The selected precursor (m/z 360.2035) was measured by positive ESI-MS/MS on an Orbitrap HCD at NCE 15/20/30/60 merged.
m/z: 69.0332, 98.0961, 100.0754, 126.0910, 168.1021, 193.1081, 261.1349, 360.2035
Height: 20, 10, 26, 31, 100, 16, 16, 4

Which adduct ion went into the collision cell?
[M+H]+
Determine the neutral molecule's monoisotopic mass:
359.1957
Interpret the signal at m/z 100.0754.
C5H10NO+
Loss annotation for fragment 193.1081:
C9H13NO2
What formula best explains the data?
C18H25N5O3
Structure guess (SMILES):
Cc1cc2c(c(NC(=O)CC(C)N3CCCCC3=O)nn2C)c(=O)n1C
